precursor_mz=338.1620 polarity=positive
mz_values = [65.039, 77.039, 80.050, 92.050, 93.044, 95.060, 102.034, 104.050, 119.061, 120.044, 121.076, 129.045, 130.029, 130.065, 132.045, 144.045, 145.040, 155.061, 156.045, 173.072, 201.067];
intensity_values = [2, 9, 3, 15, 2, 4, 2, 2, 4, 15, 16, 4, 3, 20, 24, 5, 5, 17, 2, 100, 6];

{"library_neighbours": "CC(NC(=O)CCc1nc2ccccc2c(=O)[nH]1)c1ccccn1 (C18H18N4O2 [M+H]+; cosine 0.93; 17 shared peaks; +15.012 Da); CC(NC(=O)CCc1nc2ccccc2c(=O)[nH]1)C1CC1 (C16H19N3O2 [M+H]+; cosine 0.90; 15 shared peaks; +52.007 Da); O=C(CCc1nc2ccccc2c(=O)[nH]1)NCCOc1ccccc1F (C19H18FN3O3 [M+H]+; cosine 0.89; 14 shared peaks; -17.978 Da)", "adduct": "[M+H]+", "formula": "C18H19N5O2", "fragments": "173.072 C10H9N2O+, 155.061 C10H7N2+, 121.076 C7H9N2+, 92.050 C6H6N+, 77.039 C6H5+", "smiles": "Cc1nccc(C(C)NC(=O)CCc2nc3ccccc3c(=O)[nH]2)n1", "instrument": "Bruker timsTOF Pro 2", "collision_energy": "60 eV", "ccs": "187.1"}
